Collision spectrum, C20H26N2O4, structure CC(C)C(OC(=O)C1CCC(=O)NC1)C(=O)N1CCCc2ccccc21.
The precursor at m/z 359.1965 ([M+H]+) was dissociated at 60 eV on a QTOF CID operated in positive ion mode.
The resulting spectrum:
| MZ | height |
| :--- | :--- |
| 132.0448 | 100 |
| 98.0607 | 67 |
| 118.0654 | 42 |
| 132.0814 | 29 |
| 142.0658 | 26 |
| 70.0660 | 20 |
| 115.0547 | 19 |
| 160.0760 | 17 |
| 160.1127 | 16 |
| 117.0580 | 16 |
| 106.0657 | 15 |
| 174.0918 | 11 |
| 104.0502 | 10 |
| 146.0606 | 9 |
| 134.0972 | 8 |
| 91.0549 | 7 |
| 77.0392 | 6 |
| 140.0497 | 5 |
| 130.0657 | 4 |
| 131.0733 | 4 |
